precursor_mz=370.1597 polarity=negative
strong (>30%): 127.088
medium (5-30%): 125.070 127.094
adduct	[M+HCOO]-
formula	C16H21F2N3O2
smiles	CNC(=O)C1CCCN1C(=O)NCC(C)c1ccc(F)c(F)c1
instrument	Bruker timsTOF Pro 2
collision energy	40 eV
ccs	183.7
